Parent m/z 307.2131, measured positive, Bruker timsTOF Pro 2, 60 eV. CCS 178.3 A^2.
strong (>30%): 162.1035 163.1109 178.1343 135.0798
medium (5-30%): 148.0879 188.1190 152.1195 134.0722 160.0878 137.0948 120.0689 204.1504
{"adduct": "[M+H]+", "formula": "C16H26N4O2", "name": "2-hydroxy-2-methyl-1-{4-[4-methyl-6-(propan-2-yl)pyrimidin-2-yl]piperazin-1-yl}propan-1-one", "smiles": "Cc1cc(C(C)C)nc(N2CCN(C(=O)C(C)(C)O)CC2)n1"}
